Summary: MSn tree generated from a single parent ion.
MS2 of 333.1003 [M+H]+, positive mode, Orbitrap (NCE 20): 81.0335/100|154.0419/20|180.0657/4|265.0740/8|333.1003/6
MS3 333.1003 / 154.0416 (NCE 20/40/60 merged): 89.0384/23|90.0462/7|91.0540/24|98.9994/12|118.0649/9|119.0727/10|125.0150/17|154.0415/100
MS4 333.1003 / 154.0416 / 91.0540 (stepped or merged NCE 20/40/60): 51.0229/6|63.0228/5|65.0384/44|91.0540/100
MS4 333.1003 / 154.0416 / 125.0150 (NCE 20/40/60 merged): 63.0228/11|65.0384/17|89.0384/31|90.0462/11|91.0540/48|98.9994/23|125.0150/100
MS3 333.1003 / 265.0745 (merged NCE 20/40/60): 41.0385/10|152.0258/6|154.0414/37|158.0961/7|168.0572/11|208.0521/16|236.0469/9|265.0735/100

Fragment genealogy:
C17H18ClN2O3+, minus C9H9NO3 gives C8H9ClN+, minus CH2ClN gives C7H7+
C17H18ClN2O3+, minus C9H9NO3 gives C8H9ClN+, minus CH3N gives C7H6Cl+
C17H18ClN2O3+, minus C4H4O gives C13H14ClN2O2+
Based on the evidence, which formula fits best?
C17H17ClN2O3
Structure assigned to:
1-(3-chloro-4-methylphenyl)-N-(furan-2-ylmethyl)-5-oxopyrrolidine-3-carboxamide
Q: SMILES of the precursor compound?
o1cccc1CNC(=O)C1CC(=O)N(c2ccc(C)c(Cl)c2)C1
